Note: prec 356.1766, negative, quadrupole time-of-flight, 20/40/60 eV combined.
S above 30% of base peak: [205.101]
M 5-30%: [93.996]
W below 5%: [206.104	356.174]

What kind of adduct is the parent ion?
[M-H]-
Monoisotopic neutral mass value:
357.1835
Which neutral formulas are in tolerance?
C15H27N5O3S (+1.2 ppm), C12H25F2N5O5 (+4.2 ppm), C12H26ClF2N7O (-4.7 ppm), C15H32FNO3S2 (+8.7 ppm), C19H29ClFNO2 (-9.0 ppm); 44 CHNOPSFCl formulas within 10 ppm
Write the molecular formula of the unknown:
C15H27N5O3S
How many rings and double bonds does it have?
5
Structure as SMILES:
C1CCN(C(=O)NCc2cnn(C)c2C)C(CCNS(C)(=O)=O)C1
